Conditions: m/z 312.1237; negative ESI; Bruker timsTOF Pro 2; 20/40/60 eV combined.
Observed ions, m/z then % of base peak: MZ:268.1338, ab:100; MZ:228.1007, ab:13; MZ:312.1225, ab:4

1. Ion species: [M-H]-
2. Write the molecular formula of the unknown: C18H19NO4
3. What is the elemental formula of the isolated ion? C18H18NO4-
4. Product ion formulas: 268.1338 C17H18NO2-; 228.1007 C14H14NO2-
5. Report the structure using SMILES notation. O=C(O)c1coc(C(=O)N2CCCC2CCc2ccccc2)c1
